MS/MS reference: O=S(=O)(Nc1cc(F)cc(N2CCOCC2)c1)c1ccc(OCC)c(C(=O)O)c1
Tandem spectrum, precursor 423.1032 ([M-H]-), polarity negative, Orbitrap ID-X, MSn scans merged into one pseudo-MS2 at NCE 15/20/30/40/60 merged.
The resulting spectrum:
195.094: 100 = C10H12FN2O-;
335.087: 32 = C16H16FN2O3S-;
194.086: 20;
151.068: 20 = C8H8FN2-;
351.082: 19 = C16H16FN2O4S-;
139.068: 15 = C7H8FN2-;
108.022: 12 = C6H4O2-;
379.114: 11 = C18H20FN2O4S-;
126.036: 11;
92.027: 10 = C6H4O-;
110.041: 10 = C6H5FN-;
266.106: 8;
137.052: 7 = C7H6FN2-;
123.049: 7;
155.989: 6 = C6H4O3S-;
93.035: 6 = C6H5O-;
141.001: 5 = C6H5O2S-;
64.019: 4;
165.083: 4 = C9H10FN2-;
305.076: 3 = C15H14FN2O2S-
